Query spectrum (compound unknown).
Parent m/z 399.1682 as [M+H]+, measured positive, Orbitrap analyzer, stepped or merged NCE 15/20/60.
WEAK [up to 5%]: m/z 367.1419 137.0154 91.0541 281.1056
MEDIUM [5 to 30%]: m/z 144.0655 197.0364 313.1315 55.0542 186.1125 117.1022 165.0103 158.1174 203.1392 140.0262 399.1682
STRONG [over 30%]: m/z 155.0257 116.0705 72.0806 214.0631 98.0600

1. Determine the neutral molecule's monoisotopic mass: 398.1608
2. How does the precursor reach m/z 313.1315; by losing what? C4H6O2
3. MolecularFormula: C19H27ClN2O5
4. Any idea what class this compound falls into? Organic acids and derivatives > Peptidomimetics > Hybrid peptides
5. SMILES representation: COC(=O)CC(NC(=O)C(NC(=O)OC(C)C)C(C)C)c1ccc(Cl)cc1
6. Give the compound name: (S,S)-Valifenalate
